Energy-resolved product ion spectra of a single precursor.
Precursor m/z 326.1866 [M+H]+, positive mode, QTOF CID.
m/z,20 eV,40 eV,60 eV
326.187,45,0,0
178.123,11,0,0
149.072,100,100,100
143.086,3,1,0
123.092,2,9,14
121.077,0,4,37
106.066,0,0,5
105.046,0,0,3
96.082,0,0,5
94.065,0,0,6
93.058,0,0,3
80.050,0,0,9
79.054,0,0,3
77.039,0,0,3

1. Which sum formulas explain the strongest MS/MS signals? 178.123 C11H16NO+, 149.072 C8H9N2O+, 123.092 C7H11N2+, 121.077 C7H9N2+
2. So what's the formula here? C19H23N3O2
3. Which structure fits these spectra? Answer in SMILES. Cc1ccc(NC(=O)NCC2(c3ccccc3)CC(O)C2)c(C)n1
